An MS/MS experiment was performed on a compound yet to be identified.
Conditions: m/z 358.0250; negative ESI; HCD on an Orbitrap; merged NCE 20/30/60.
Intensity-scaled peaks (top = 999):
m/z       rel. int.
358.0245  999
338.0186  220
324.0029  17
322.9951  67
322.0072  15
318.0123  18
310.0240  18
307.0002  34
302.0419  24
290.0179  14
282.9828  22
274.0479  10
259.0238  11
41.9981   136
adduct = [M-H]-
formula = C16H10ClF4NO2
groups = lactam; methoxy; benzene ring; trifluoromethyl; aryl chloride
name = Flindokalner
smiles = COc1ccc(Cl)cc1C1(F)C(=O)Nc2cc(C(F)(F)F)ccc21
